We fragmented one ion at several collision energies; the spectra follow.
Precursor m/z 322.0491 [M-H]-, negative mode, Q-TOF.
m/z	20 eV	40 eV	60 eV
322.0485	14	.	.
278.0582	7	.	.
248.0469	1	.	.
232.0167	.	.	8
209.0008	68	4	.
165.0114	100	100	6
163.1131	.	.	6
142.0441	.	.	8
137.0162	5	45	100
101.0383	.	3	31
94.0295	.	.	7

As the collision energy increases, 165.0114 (C9H6ClO-) gives way to 137.0162 (C8H6Cl-) as the dominant ion.
Question: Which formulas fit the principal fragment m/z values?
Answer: 165.0114 C9H6ClO-; 137.0162 C8H6Cl-; 101.0383 C8H5-
Question: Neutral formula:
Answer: C15H14ClNO5
Question: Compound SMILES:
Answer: Cc1c(C(=O)N2CCOCC2C(=O)O)oc2c(Cl)cccc12
Question: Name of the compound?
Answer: 4-(7-chloro-3-methyl-1-benzofuran-2-carbonyl)morpholine-3-carboxylic acid
